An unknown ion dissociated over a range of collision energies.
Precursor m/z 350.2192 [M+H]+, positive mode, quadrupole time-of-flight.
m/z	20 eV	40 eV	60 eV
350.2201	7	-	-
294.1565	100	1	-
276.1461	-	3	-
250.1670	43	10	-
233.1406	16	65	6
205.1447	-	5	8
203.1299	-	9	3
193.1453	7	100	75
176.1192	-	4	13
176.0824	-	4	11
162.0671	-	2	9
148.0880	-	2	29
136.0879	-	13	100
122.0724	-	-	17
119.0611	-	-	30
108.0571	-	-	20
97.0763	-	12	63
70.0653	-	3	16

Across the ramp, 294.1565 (C13H20N5O3+) is the base peak at the low end and 136.0879 (C7H10N3+) at the high end.
- Peak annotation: 294.1565 C13H20N5O3+; 250.1670 C12H20N5O+; 233.1406 C12H17N4O+; 193.1453 C10H17N4+; 176.1192 C10H14N3+; 176.0824 C9H10N3O+; 148.0880 C8H10N3+; 136.0879 C7H10N3+
- What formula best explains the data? C17H27N5O3
- Can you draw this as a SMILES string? CN1CCN(c2ccc(NC(=O)CNC(=O)OC(C)(C)C)nc2)CC1
